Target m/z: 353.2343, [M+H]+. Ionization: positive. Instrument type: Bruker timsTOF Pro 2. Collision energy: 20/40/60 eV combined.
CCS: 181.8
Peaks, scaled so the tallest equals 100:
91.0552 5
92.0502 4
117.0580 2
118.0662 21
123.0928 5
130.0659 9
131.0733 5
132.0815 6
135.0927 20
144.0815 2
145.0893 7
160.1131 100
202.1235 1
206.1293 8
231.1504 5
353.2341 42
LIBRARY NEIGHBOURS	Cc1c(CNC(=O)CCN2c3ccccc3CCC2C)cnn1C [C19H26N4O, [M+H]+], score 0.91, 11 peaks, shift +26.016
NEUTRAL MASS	352.2263
CANDIDATE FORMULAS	C21H28N4O (+2.0 ppm), C19H33N2O2P (-2.7 ppm), C17H34ClFN2O2 (-6.4 ppm), C15H33ClN4O3 (+8.2 ppm), C14H33N4O4P (+8.7 ppm); 26 CHNOPSFCl formulas within 10 ppm
FORMULA	C21H28N4O
DIAGNOSTIC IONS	91.0552 = benzyl/tropylium
SMILES	CC1CCc2ccccc2N1CCC(=O)NCc1cccnc1N(C)C
